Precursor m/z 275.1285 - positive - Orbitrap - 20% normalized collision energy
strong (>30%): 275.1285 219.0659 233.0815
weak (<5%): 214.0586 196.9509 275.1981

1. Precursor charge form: [M+H]+
2. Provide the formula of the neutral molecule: C16H18O4
3. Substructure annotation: methoxy, benzene ring
4. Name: Rutacultin
5. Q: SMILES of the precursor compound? C=CC(C)(C)c1cc2cc(OC)c(OC)cc2oc1=O
6. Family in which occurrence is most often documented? Rutaceae
